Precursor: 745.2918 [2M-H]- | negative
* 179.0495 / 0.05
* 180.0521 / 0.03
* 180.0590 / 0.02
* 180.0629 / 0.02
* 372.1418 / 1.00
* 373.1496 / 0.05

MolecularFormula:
C21H21F2NO3
Structure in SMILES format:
OC(=O)c1ccccc1-c1ccccc1C(=O)N(C)C1CCC(F)(F)CC1
MS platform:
Bruker timsTOF Pro 2
Which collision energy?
40 eV
Collision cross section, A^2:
253.5
